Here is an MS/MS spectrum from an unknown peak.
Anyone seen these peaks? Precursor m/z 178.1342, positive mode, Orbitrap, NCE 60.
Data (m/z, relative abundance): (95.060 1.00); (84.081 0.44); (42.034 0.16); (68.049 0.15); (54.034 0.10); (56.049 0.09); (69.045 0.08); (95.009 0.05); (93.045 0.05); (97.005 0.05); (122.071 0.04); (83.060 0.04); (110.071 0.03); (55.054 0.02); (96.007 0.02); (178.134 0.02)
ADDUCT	[M+H]+
FORMULA	C10H15N3
SMILES	C1CCCCN1c1nccnc1C
NAME	Modaline
